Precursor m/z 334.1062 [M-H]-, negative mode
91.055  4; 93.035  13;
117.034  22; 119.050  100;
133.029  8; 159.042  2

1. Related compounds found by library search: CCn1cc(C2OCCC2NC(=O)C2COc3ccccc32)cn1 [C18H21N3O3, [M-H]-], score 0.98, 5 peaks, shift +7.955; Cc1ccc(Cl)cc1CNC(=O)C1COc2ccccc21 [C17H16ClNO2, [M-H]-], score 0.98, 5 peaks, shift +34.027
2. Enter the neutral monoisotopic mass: 335.1133
3. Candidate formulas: C18H16F3NO2 (+0.5 ppm), C13H22FN3O2S2 (-0.8 ppm), C9H19F2N3O8 (-1.6 ppm), C10H19Cl2N9 (-1.7 ppm), C14H23FNO3PS (+4.3 ppm); 67 CHNOPSFCl formulas within 10 ppm
4. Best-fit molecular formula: C18H16F3NO2
5. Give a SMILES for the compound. Cc1cc(C(F)(F)F)ccc1CNC(=O)C1COc2ccccc21
6. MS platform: Bruker timsTOF Pro 2
7. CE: 60 eV
8. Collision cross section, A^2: 177.5
